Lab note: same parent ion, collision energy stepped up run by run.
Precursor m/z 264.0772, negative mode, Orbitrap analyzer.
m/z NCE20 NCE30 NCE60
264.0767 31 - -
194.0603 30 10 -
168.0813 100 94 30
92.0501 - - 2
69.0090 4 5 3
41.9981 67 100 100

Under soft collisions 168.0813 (C12H10N-) leads; under hard collisions 41.9981 (CNO-) leads.
Q: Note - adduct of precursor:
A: [M-H]-
Q: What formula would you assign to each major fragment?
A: 194.0603 C13H8NO-, 168.0813 C12H10N-, 41.9981 CNO-
Q: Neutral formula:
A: C15H11N3O2
Q: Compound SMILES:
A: N#CC(=NO)C(=O)Nc1ccc(-c2ccccc2)cc1
Q: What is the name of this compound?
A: DHODH-IN-11
